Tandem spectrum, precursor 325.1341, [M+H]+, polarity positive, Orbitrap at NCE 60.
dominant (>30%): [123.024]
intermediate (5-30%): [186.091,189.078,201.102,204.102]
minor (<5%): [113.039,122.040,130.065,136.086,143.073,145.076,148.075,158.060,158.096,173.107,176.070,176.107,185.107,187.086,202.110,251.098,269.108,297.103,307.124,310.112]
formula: C19H17FN2O2
groups: amide, lactam, benzene ring, aryl fluoride
smiles: CC1C(=O)N2CCCc3cc(NC(=O)c4ccccc4F)cc1c32
